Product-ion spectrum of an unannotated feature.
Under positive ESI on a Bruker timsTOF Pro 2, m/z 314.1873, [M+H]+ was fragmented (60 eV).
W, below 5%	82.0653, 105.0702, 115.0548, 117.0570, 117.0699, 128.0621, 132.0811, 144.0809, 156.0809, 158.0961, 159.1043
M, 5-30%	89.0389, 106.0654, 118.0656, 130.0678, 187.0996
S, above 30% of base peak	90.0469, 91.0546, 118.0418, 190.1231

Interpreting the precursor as [M+H]+ gives M = 314.1873 - 1.0073, i.e. 313.1800 Da.
Within 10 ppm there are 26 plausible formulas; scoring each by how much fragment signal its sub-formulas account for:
C18H23N3O2 +3.2 ppm, 98%
C13H24ClN7 +5.9 ppm, 92%
C11H20FN9O +8.1 ppm, 97%
Coverage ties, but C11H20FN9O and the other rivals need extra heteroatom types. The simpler C18H23N3O2 is right (+3.2 ppm; RDBE 9).
Product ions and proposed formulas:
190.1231 C12H16NO+, loss of C6H8N2O
118.0656 C8H8N+, loss of C10H16N2O2
91.0546 C7H7+, loss of C11H17N3O2; benzyl/tropylium
90.0469 C7H6+, loss of C11H18N3O2
89.0389 C7H5+, loss of C11H19N3O2
So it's C(=O)(c1ccc(Cn2nc(C)cc2C)cc1)N1CCC(CO)C1, which fits C18H23N3O2.
